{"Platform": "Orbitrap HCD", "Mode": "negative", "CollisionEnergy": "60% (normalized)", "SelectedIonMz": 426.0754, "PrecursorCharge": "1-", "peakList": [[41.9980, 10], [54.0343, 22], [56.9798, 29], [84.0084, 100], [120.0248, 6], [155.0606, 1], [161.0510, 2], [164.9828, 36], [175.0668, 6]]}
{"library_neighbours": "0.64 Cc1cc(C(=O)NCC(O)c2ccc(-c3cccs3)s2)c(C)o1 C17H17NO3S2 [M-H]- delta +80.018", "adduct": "[M-H]-", "neutral_mass": "427.0824", "formula": "C21H18FN3O2S2", "fragments": "84.0084 C3H2NO2-; 41.9980 CNO-", "diagnostic_ions": "41.9980 = cyanate", "rdbe": "14", "smiles": "Cn1nc(-c2ccc(F)cc2)cc1C(=O)NCC(O)c1ccc(-c2cccs2)s1"}
